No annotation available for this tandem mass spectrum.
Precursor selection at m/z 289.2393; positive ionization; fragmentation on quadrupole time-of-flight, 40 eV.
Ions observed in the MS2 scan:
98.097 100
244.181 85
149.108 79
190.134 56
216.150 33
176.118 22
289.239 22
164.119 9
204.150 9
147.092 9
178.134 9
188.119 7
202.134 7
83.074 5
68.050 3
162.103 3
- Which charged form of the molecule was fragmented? [M+H]+
- What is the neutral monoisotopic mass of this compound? 288.2314
- Parent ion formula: C17H29N4+
- Fragment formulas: 244.181 C15H22N3+; 216.150 C13H18N3+; 204.150 C12H18N3+; 190.134 C11H16N3+; 176.118 C10H14N3+; 164.119 C9H14N3+; 149.108 C9H13N2+; 98.097 C6H12N+
- Which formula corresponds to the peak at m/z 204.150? C12H18N3+
- Losses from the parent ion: C2H7N (dimethylamine or ethylamine) to 244.181
- Molecular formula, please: C17H28N4
- Double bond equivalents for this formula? 6
- Which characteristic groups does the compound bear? tertiary amine; aniline nitrogen; pyrimidine
- Structure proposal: Cc1nc2c(c(N3CCCC(N(C)C)CC3)n1)CCCC2
